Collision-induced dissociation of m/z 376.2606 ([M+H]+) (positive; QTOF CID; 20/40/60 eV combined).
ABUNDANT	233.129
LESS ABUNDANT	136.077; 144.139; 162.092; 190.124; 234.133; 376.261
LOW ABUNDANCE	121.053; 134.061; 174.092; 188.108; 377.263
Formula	C21H33N3O3
Smiles	COc1ccccc1N1CCC(NC(=O)N(C)CC2CCCCC2O)CC1
